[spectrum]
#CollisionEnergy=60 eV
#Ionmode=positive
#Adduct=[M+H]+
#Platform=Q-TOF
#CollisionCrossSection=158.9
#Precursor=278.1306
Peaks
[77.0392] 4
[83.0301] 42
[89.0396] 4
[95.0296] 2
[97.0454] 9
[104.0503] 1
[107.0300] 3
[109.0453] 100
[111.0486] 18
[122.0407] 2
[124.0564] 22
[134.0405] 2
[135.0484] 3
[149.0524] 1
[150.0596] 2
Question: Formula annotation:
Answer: C14H16FN3O2
Question: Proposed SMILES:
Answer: Fc1ccc(Cc2noc(NCC3CCCO3)n2)cc1
